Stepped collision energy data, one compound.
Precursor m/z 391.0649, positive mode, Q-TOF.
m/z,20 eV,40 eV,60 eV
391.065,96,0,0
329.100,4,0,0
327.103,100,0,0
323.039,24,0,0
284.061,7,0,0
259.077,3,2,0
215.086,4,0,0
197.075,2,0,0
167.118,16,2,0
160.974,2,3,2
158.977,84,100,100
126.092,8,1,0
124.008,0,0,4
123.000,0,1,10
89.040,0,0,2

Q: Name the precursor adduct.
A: [M+H]+
Q: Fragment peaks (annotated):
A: 323.039 C12H17Cl2N2O2S+; 167.118 C9H15N2O+; 158.977 C7H5Cl2+
Q: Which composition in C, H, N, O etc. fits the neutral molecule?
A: C16H20Cl2N2O3S
Q: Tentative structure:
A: O=C(C1CC1)N1CCCN(S(=O)(=O)Cc2ccc(Cl)cc2Cl)CC1
